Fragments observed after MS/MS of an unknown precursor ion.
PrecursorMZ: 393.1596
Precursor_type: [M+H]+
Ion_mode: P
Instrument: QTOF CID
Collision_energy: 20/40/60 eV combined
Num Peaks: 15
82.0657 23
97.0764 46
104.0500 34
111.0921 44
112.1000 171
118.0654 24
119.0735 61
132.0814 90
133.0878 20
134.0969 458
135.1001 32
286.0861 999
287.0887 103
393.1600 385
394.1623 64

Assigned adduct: [M+H]+. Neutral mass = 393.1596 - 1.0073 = 392.1523 Da.
formula_candidates=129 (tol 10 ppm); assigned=C18H24N4O4S; error=+1.3 ppm; rdbe=9
Fragments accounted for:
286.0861 C11H16N3O4S+, loss of C7H9N
134.0969 C9H12N+, loss of C9H13N3O4S
132.0814 C9H10N+, loss of C9H15N3O4S
119.0735 C8H9N+, loss of C10H16N3O4S
112.1000 C6H12N2+, loss of C12H13N2O4S
Candidate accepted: CN(CCN1CCN(S(=O)(=O)c2ccc(C(N)=O)o2)CC1)c1ccccc1, C18H24N4O4S.
